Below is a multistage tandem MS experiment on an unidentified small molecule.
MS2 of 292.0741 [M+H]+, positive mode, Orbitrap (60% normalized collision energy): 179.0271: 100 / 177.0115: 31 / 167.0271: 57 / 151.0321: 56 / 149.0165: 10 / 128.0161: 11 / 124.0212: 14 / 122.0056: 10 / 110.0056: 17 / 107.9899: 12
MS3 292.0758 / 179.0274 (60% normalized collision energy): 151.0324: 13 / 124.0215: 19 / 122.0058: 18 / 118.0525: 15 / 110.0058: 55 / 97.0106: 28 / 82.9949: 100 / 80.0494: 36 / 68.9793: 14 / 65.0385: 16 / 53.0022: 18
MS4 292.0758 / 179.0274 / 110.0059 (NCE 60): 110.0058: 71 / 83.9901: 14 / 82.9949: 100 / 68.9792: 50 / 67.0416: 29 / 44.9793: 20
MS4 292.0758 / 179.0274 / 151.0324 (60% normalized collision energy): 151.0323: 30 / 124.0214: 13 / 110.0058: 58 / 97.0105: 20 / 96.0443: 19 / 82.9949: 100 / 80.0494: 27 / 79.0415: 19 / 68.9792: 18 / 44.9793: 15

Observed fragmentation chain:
C13H14N3O3S+, minus C5H7NO2 gives C8H7N2OS+, minus CO gives C7H7N2S+
Which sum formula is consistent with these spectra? C13H13N3O3S
Name: 1-{3-methyl-[1,2]thiazolo[5,4-b]pyridine-5-carbonyl}pyrrolidine-3-carboxylic acid
Predicted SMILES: Cc1nsc2ncc(C(=O)N3CCC(C(=O)O)C3)cc12
